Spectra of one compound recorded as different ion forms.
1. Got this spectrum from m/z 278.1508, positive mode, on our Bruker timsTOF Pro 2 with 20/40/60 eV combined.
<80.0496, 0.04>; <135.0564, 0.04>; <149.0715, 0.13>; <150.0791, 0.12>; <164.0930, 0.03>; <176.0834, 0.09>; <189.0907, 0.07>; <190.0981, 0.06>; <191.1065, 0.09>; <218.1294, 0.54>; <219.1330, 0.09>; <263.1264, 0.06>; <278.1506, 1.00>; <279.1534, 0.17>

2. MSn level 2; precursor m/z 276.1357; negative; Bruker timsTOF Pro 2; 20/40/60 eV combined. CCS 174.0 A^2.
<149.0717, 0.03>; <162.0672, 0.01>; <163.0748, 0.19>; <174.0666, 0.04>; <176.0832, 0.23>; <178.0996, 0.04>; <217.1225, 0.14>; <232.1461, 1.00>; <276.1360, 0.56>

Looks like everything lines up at 277.1435 from 278.1508 as [M+H]+; 277.1430 from 276.1357 as [M-H]- neutral.
What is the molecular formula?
C14H19N3O3
Which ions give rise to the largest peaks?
from the [M+H]+ precursor, 263.1264 C13H17N3O3+; 218.1294 C12H16N3O+; 176.0834 C9H10N3O+; 150.0791 C8H10N2O+; 149.0715 C8H9N2O+
SMILES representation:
COc1c(C)nc(C2CC2)nc1N1CCC(C(=O)O)C1
